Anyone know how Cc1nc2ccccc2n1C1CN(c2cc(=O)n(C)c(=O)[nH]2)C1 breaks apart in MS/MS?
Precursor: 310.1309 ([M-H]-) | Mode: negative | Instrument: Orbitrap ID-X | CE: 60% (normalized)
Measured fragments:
| m/z | rel. int. | ion |
|---|---|---|
| 152.046 | 19 | C6H6N3O2- |
| 150.030 | 3 | C6H4N3O2- |
| 131.061 | 100 | C8H7N2- |
| 125.035 | 7 | C5H5N2O2- |
| 84.045 | 3 |  |
| 41.998 | 2 | CNO- |
